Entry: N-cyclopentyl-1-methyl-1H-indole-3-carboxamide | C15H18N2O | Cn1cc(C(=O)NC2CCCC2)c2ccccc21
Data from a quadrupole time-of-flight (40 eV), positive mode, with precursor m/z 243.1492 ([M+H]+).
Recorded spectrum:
69.0700:3[C5H9+] 91.0545:17 103.0546:7 117.0578:54[C8H7N+] 130.0656:23[C9H8N+] 132.0813:91[C9H10N+] 157.0762:3[C10H9N2+] 158.0605:100[C10H8NO+]
Ion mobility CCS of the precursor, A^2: 158.2
